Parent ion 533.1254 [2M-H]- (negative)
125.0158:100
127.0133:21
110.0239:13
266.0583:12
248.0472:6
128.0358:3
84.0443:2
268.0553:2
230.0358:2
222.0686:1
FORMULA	C13H14ClNO3
SMILES	O=C(O)C1CC1C(=O)NCCc1ccccc1Cl
NAME	2-{[2-(2-chlorophenyl)ethyl]carbamoyl}cyclopropane-1-carboxylic acid
INSTRUMENT	Bruker timsTOF Pro 2
COLLISION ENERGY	60 eV
CCS	234.1
